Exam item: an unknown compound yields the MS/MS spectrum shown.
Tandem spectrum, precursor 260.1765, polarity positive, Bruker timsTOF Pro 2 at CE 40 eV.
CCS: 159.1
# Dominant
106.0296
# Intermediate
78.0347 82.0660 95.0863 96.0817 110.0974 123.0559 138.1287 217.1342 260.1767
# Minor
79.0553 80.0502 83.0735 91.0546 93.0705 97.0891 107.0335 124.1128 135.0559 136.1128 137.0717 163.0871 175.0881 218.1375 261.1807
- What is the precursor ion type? [M+H]+
- Monoisotopic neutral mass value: 259.1685
- formula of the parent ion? C15H22N3O+
- Which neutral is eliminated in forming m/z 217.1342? C2H5N
- What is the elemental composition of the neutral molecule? C15H21N3O
- What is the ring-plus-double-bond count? 7
- Structural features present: amide; tertiary amine; pyridine; piperidine
- Canonical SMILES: CN1CCC2C(CCCN2C(=O)c2ccncc2)C1
